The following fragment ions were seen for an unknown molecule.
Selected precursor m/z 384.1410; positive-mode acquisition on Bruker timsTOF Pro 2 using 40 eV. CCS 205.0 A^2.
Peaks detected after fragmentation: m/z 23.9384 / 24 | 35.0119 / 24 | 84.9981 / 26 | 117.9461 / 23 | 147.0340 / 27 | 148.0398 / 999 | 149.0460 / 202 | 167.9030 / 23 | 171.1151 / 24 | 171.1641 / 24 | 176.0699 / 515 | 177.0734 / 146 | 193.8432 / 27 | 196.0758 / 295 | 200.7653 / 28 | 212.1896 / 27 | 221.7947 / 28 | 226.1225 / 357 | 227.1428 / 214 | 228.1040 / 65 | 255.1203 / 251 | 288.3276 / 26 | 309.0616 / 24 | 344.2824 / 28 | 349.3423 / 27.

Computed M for [M+H]+: 384.1410 - 1.0073 = 383.1337
Against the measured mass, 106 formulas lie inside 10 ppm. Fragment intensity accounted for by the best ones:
C13H21F3N5O3P +0.8 ppm, 92%
C22H19F2NO3 +1.1 ppm, 92%
C19H20F3NO4 -1.9 ppm, 92%
C12H20F3N7O2S -3.7 ppm, 92%
Candidates C22H19F2NO3 and C19H20F3NO4 share identical fragment coverage; final call C22H19F2NO3 (+1.1 ppm, RDBE 13).
Top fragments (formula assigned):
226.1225 C15H16NO+, loss of C7H4F2O2
196.0758 C13H10NO+, loss of C9H10F2O2
176.0699 C10H10NO2+, loss of C12H10F2O
148.0398 C8H6NO2+, loss of C14H14F2O
Here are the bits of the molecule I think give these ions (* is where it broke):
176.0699 *C(*)C(=O)Nc1ccccc1OCC
Formula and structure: C22H19F2NO3; c1ccccc1C(Oc1ccc(F)cc1F)C(=O)Nc1ccccc1OCC
